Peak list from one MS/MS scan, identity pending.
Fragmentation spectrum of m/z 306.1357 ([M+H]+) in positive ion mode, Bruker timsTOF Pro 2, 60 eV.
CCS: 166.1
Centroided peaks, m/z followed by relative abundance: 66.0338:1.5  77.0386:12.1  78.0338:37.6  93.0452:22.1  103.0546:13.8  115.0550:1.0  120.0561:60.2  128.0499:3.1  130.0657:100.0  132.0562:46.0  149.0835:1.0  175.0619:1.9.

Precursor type [M+H]+; M(neutral) = 306.1357 - 1.0073 = 305.1284 Da.
Searched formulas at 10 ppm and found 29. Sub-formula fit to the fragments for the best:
C14H16FN5O2 -1.2 ppm, 100%
C17H15N5O +2.5 ppm, 100%
C15H20N3O2P -2.9 ppm, 100%
Parsimony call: C17H15N5O (+2.5 ppm, RDBE 13) beats C14H16FN5O2, which covers the fragments equally but needs more heteroatom kinds.
Annotated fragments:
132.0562 C7H6N3+, loss of C10H10N2O
130.0657 C9H8N+, loss of C8H8N4O; indolylmethyl (quinolinium)
128.0499 C9H6N+, loss of C8H10N4O
120.0561 C6H6N3+, loss of C11H10N2O
77.0386 C6H5+, loss of C11H11N5O; phenyl
Final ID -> c1ccc2c(CC(=O)NCc3nnc4ccccn34)c[nH]c2c1 | C17H15N5O
